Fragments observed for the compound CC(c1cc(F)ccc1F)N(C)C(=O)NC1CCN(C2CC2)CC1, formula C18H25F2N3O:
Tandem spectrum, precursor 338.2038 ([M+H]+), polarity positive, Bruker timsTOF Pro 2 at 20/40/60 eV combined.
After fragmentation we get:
141.052 999
338.205 895
167.119 734
121.046 418
101.039 375
124.113 320
96.082 49
75.023 49
122.097 37
172.094 30
